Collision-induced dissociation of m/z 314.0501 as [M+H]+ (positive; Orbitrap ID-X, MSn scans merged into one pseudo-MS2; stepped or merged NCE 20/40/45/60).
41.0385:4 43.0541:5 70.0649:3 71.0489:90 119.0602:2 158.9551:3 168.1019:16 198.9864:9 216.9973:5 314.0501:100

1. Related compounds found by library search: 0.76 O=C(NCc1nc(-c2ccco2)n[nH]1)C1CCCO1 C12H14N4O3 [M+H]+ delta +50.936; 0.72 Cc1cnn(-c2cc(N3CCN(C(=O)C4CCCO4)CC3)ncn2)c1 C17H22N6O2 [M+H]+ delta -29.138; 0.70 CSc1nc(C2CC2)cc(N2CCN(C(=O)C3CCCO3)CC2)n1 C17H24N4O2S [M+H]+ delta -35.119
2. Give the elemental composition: C12H16BrN3O2
3. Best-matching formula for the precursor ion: C12H17BrN3O2+
4. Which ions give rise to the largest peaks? 198.9864 C7H8BrN2+, 168.1019 C9H14NO2+, 158.9551 C4H4BrN2+, 71.0489 C4H7O+, 43.0541 C3H7+, 41.0385 C3H5+
5. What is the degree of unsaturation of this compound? 6
6. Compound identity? 4-bromo-1-{[1-(oxolane-2-carbonyl)azetidin-3-yl]methyl}-1H-pyrazole
7. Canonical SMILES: O=C(C1CCCO1)N1CC(Cn2cc(Br)cn2)C1
